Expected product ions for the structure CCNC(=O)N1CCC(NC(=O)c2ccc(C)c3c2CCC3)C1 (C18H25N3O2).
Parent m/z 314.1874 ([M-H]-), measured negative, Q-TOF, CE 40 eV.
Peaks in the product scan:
Abundant (> 30 %): m/z 243.150 [C15H19N2O-]
Less abundant (5–30 %): m/z 174.094 [C11H12NO-]; 111.055 [C5H7N2O-]
Low abundance (≤ 5 %): m/z 131.084; 96.031 [C4H4N2O-]
CCS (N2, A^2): 187.7
